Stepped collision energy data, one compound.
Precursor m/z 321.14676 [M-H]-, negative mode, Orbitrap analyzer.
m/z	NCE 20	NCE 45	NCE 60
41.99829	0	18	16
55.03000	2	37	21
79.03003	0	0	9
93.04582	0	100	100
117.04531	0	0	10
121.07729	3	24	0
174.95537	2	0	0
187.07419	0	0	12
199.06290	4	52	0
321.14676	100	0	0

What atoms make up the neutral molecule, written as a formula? C17H18N6O. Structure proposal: CC(C)c1ncncc1C(=O)Nc1cccc(-c2nncn2C)c1.
